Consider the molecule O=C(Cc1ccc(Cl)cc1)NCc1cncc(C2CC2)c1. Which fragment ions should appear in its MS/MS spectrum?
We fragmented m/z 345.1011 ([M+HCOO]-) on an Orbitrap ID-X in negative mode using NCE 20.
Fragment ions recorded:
44.9976:100 125.0158:13[C7H6Cl-] 146.0605:3[C9H8NO-] 299.0955:23[C17H16ClN2O-]
